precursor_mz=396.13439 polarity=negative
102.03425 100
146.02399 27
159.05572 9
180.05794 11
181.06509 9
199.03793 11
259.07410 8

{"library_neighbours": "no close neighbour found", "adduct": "[M-H]-", "candidate_formulas": "C10H26Cl2FN7O4 (+2.3 ppm), C24H19N3O3 (-2.5 ppm), C16H26ClF2N3O2S (+3.6 ppm); 65 CHNOPSFCl formulas within 5 ppm", "formula": "C24H19N3O3", "smiles": "Cn1nc(CNC(=O)c2ccccc2C(=O)c2ccccc2)c2ccccc2c1=O", "instrument": "Orbitrap ID-X", "collision_energy": "NCE 60"}
